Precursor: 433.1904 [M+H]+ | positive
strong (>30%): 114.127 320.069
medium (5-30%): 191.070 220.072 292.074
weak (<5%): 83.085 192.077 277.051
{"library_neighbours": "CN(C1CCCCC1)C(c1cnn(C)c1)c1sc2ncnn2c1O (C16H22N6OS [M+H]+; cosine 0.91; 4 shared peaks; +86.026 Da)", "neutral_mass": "432.1831", "formula": "C21H28N4O4S", "name": "5-[[cyclohexyl(methyl)amino](2,3,4-trimethoxyphenyl)methyl][1,3]thiazolo[3,2-b][1,2,4]triazol-6-ol", "smiles": "COc1ccc(C(c2sc3ncnn3c2O)N(C)C2CCCCC2)c(OC)c1OC", "instrument": "Orbitrap ID-X", "collision_energy": "NCE 30%"}
